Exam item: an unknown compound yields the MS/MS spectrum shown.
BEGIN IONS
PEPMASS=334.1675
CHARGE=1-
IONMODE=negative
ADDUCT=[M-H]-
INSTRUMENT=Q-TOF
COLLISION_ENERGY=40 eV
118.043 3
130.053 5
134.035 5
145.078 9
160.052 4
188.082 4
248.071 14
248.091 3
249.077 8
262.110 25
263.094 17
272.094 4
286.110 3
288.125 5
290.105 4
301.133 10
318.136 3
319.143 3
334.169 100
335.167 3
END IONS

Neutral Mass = 335.1746
Precursor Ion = C19H20N5O-
Fragments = 301.133 C18H15N5-; 288.125 C17H14N5-; 263.094 C15H11N4O-; 262.110 C15H12N5-; 249.077 C14H9N4O-; 248.071 C14H8N4O-; 145.078 C9H9N2-; 130.053 C8H6N2-
Neutral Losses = C4H9N (pyrrolidine) to 263.094
Formula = C19H21N5O
Rdbe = 12
Groups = amide, benzene ring, pyridine, pyrrolidine, imidazole
Smiles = Cc1nc2ccc(C(=O)Nc3cccnc3N3CCCC3)cc2n1C
